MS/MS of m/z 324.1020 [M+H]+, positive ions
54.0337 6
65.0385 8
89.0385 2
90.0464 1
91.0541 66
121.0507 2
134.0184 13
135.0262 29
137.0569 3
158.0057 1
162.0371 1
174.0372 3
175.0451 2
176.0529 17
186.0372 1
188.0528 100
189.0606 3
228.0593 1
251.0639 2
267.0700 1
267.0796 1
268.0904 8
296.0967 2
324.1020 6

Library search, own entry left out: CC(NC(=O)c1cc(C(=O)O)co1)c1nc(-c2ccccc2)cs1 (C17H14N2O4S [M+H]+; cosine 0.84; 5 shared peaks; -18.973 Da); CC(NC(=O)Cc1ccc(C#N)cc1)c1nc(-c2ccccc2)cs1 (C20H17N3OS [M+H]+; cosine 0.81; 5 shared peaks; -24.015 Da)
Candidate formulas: C12H11F2N7O2 (+1.5 ppm), C15H13N7S (-1.8 ppm), C11H15F6NO3 (-2.8 ppm), C12H22NO5PS (-2.8 ppm), C19H14FNO3 (-3.2 ppm); 34 CHNOPSFCl formulas within 5 ppm
State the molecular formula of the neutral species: C15H13N7S
Precursor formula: C15H14N7S+
Fragment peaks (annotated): 189.0606 C11H11NS+; 188.0528 C11H10NS+; 176.0529 C10H10NS+
Write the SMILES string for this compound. c1ccc(-c2csc(CCNc3ccc4nnnn4n3)n2)cc1
MS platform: Orbitrap ID-X, MSn scans merged into one pseudo-MS2
Energy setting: merged NCE 15/20/40/60
